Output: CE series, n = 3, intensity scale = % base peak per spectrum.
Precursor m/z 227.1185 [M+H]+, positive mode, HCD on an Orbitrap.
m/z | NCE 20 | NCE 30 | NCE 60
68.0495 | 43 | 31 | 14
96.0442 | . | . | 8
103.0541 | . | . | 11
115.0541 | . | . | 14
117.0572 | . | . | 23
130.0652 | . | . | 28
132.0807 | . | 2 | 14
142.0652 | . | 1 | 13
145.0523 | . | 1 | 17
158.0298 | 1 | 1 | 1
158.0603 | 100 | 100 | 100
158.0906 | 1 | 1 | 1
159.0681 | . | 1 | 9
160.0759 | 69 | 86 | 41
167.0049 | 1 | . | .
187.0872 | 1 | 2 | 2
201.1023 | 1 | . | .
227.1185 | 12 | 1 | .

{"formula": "C14H14N2O", "class": "Quinolines and derivatives / 8-hydroxyquinolines", "smiles": "C#CCN(C)Cc1ccc(O)c2ncccc12"}
